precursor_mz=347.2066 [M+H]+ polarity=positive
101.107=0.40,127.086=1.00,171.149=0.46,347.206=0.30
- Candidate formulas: C13H26F4N4O2 (+0.4 ppm), C11H23FN10O2 (+1.1 ppm), C14H30F3N2O2P (-1.1 ppm), C18H26N4O3 (-3.4 ppm), C10H27FN6O6 (+4.9 ppm); 17 CHNOPSFCl formulas within 5 ppm
- Give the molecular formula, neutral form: C18H26N4O3
- Assign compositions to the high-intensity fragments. 171.149 C9H19N2O+, 127.086 C6H11N2O+, 101.107 C5H13N2+
- Fragment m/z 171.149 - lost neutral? C9H8N2O2
- Substructures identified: amide, urea, benzene ring
- Tentative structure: CC(=O)Nc1cccc(NC(=O)N2CCCN(C(=O)C(C)C)CC2)c1
- Which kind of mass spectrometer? Orbitrap ID-X
- Collision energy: 30% (normalized)
